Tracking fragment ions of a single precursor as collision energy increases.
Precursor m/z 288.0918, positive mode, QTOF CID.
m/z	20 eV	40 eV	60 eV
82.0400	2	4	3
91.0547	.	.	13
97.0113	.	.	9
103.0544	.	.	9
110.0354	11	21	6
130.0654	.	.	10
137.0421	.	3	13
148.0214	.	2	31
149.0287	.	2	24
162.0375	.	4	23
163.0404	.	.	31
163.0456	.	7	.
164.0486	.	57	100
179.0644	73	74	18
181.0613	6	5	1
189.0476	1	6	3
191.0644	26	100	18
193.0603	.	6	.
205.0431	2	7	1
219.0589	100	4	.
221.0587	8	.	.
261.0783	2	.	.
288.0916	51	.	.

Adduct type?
[M+H]+
Can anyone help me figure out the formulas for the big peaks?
219.0589 C11H11N2OS+; 191.0644 C10H11N2S+; 179.0644 C9H11N2S+; 162.0375 C9H8NS+; 149.0287 C8H7NS+; 148.0214 C8H6NS+; 110.0354 C4H4N3O+
Empirical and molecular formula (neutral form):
C13H13N5OS
Assigned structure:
Cc1cc(C)c2nc(NC(=O)Cn3cncn3)sc2c1
Compound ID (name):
N-(4,6-dimethyl-1,3-benzothiazol-2-yl)-2-(1H-1,2,4-triazol-1-yl)acetamide
